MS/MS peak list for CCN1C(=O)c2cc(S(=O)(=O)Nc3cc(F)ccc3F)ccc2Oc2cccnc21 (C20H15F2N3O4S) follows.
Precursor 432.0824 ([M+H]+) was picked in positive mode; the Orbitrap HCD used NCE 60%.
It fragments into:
```
184.0627,0.12
196.0630,0.14
211.0501,0.49 (C12H7N2O2+)
212.0580,0.63 (C12H8N2O2+)
212.0944,0.24 (C13H12N2O+)
240.0894,1.00 (C14H12N2O2+)
244.0479,0.15
272.0792,0.23
```
